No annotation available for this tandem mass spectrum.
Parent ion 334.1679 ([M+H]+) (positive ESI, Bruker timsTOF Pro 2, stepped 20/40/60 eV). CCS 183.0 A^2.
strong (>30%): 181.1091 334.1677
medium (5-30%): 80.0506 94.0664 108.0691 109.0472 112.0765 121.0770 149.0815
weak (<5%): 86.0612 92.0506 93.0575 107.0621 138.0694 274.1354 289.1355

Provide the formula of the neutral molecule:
C16H20FN5O2
Please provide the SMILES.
COC1CN(CC(=O)NCc2ccccc2F)CC1c1c[nH]nn1
Annotated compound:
N-[(2-fluorophenyl)methyl]-2-[(3S,4S)-3-methoxy-4-(1H-1,2,3-triazol-4-yl)pyrrolidin-1-yl]acetamide
